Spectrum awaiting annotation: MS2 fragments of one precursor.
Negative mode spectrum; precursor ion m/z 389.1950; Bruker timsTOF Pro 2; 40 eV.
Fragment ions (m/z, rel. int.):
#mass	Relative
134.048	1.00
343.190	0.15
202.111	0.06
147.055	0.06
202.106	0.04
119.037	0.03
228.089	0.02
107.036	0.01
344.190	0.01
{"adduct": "[M+HCOO]-", "fragments": "343.190 C17H23N6O2-; 202.111 C10H12N5-; 134.048 C5H4N5-", "formula": "C17H24N6O2", "groups": "amide, aniline nitrogen, piperidine", "smiles": "CC(NC(=O)C1CCN(c2ccc3nncn3n2)CC1)C1CCCO1"}
